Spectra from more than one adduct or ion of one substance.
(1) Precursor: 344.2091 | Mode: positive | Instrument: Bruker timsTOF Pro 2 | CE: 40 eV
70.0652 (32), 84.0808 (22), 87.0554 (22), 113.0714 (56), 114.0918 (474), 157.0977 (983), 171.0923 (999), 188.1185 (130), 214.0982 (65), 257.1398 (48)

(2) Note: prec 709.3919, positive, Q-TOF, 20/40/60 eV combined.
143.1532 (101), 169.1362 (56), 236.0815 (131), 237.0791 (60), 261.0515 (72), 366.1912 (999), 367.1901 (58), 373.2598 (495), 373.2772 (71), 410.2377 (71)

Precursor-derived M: 343.2018 from 344.2091 as [M+H]+, 343.2013 from 709.3919 as [2M+Na]+.
Formula: C18H25N5O2
Fragments: from the [2M+Na]+ precursor, 366.1912 C18H25N5NaO2+
Smiles: c1(-n2ccc(CCNC(=O)NCCN3CCOCC3)n2)ccccc1
